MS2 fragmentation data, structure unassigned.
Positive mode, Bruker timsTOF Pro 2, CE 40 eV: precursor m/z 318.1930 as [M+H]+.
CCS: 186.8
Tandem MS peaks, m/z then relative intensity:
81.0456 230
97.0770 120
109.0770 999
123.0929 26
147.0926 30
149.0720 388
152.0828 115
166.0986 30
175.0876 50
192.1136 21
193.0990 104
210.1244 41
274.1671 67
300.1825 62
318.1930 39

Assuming [M+H]+, what neutral mass results? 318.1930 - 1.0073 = 317.1857 Da.
Exam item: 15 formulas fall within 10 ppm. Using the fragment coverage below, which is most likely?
C16H23N5O2 +1.7 ppm, 100%
C13H24FN5O3 -1.9 ppm, 79%
C11H24ClN9 +4.4 ppm, 95%
C14H22F3N5 +9.4 ppm, 91%
C11H21F2N9 -9.7 ppm, 90%
C11H24ClN9 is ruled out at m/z 300.1825, a fragment that C16H23N5O2 explains as C16H22N5O+.
Going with C16H23N5O2 here - most fragments fit it, +1.7 ppm off, RDBE 8.
How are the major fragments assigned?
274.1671 C14H20N5O+, loss of C2H4O
193.0990 C10H13N2O2+, loss of C6H11N3
152.0828 C7H10N3O+, loss of C9H14N2O
149.0720 C8H9N2O+, loss of C8H15N3O
109.0770 C6H9N2+, loss of C10H15N3O2
97.0770 C5H9N2+, loss of C11H15N3O2
81.0456 C4H5N2+, loss of C12H19N3O2
The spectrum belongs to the C16H23N5O2 compound CCn1cncc1CNC(=O)c1c2c(nn1C)C(C)OC(C)C2.
